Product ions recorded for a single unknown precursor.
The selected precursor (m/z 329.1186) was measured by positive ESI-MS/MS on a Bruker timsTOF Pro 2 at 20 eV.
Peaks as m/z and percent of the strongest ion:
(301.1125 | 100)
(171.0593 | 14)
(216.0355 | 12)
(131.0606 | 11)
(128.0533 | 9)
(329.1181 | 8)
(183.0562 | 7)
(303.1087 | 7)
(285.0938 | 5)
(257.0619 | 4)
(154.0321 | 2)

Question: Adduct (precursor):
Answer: [M+H]+
Question: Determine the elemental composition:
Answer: C15H16N6OS
Question: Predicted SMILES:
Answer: CCCc1ncc(C(=O)NCc2ccc(-c3nnn[nH]3)cc2)s1
